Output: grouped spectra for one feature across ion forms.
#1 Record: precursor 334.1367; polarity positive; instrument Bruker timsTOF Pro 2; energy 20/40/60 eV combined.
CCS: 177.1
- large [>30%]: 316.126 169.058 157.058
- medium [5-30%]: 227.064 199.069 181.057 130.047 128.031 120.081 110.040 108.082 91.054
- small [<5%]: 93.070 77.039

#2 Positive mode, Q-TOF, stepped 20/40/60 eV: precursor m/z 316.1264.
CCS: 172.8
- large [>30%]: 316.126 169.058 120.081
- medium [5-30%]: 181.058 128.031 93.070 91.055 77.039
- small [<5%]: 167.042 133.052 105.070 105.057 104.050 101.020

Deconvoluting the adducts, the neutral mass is 333.1294 from 334.1367 as [M+H]+, 333.1297 from 316.1264 as [M+H-H2O]+.
{"formula": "C17H17F2N3O2", "fragments": "from the [M+H]+ precursor, 316.126 C17H16F2N3O+, 169.058 C8H7F2N2+, 157.058 C7H7F2N2+, 130.047 C6H6F2N+, 120.081 C8H10N+", "smiles": "c1cc(C)ccc1NC(=O)CNc1cc(F)c(F)cc1NC(C)=O"}
